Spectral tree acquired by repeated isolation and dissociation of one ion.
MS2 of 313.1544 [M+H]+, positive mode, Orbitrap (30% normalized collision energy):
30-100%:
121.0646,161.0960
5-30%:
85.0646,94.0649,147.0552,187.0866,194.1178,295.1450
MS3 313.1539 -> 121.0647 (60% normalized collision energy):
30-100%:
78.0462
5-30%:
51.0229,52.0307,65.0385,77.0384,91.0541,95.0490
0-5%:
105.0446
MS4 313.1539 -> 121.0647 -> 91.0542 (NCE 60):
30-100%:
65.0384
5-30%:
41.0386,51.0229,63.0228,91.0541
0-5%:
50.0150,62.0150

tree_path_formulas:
C18H21N2O3+ -(C10H12N2O2)-> C8H9O+ -(CH2O)-> C7H7+
formula	C18H20N2O3
smiles	COc1ccc(CC(C)(O)CNc2nc3ccccc3o2)cc1
